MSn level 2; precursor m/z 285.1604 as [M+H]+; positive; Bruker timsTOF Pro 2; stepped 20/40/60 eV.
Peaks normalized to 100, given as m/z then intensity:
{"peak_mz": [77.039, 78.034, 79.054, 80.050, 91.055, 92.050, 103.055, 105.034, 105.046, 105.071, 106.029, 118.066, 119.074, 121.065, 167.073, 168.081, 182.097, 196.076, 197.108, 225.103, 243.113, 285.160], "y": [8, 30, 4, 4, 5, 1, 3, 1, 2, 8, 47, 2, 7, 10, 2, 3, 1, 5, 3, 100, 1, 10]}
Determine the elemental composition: C17H20N2O2. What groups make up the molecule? amide, benzene ring, pyridine. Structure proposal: CC(C)OCc1cccc(CNC(=O)c2ccncc2)c1.
